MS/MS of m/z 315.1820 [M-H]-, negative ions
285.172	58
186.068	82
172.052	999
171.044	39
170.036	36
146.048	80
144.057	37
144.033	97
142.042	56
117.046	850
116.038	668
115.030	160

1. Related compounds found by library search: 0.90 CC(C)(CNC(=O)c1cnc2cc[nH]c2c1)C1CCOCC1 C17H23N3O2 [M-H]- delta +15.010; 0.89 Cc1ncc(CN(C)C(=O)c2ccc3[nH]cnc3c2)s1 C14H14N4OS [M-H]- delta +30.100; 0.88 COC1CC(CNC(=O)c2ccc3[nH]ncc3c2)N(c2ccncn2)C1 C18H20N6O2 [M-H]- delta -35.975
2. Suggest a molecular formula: C17H24N4O2
3. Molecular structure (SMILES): CC1(C)CCN(CCNC(=O)c2ccc3[nH]c(CO)nc3c2)C1
4. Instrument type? Bruker timsTOF Pro 2
5. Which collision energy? 60 eV
6. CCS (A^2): 188.7
